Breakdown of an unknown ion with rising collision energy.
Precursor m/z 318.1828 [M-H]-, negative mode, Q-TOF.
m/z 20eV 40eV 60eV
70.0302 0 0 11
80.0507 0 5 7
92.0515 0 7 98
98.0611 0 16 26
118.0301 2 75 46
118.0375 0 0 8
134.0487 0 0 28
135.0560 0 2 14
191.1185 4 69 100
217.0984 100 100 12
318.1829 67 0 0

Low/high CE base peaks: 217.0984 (C12H13N2O2-) / 191.1185 (C11H15N2O-).
1. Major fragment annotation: 217.0984 C12H13N2O2-, 191.1185 C11H15N2O-, 135.0560 C7H7N2O-, 134.0487 C7H6N2O-, 118.0301 C7H4NO-, 98.0611 C5H8NO-, 92.0515 C6H6N-, 70.0302 C3H4NO-
2. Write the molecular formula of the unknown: C17H25N3O3
3. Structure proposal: CC(C)(C)NC(=O)c1cccc(NC(=O)N2CCCC(O)C2)c1
